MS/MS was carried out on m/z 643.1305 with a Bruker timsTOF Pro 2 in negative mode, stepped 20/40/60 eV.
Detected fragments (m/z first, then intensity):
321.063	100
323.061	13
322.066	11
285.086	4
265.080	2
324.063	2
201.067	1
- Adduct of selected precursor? [2M-H]-
- Give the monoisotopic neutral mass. 322.0696
- What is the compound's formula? C13H14ClF3N2O2
- Putative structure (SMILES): c1(O)ccc(Cl)c(C(=O)NC2CCN(CC(F)(F)F)C2)c1
